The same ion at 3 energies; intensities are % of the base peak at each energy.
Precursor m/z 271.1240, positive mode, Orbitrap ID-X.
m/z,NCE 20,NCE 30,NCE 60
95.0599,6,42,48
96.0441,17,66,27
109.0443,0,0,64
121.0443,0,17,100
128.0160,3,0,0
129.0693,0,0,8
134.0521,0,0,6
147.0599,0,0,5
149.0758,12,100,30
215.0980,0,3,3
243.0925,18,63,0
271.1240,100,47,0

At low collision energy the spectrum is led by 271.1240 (C16H16FN2O+); at high energy, 121.0443 (C8H6F+) takes over.
Ionized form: [M+H]+
Product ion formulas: 243.0925 C14H12FN2O+; 149.0758 C10H10F+; 121.0443 C8H6F+; 109.0443 C7H6F+; 96.0441 C5H6NO+; 95.0599 C5H7N2+
Best-fit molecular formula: C16H15FN2O
Give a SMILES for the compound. O=C(Nc1ccncc1)C1(c2ccc(F)cc2)CCC1
